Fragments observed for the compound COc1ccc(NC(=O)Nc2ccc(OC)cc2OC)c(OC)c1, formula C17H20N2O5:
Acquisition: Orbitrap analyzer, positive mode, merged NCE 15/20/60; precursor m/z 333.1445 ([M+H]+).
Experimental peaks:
95.0488   0.02 <C6H7O+>
122.0597   0.15 <C7H8NO+>
123.0675   0.05 <C7H9NO+>
124.0390   0.12
124.0754   0.03 <C7H10NO+>
139.0626   0.44 <C7H9NO2+>
154.0860   1.00 <C8H12NO2+>
333.1445   0.10 <C17H21N2O5+>
